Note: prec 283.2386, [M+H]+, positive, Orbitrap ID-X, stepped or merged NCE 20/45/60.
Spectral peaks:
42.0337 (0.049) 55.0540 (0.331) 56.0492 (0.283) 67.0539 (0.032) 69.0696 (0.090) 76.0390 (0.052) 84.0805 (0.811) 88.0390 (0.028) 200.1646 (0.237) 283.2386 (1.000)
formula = C16H30N2O2
smiles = CC1(C)CCC(C)(C)N(C(=O)COC2CCNCC2)C1
name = 2-(piperidin-4-yloxy)-1-(2,2,5,5-tetramethylpiperidin-1-yl)ethan-1-one
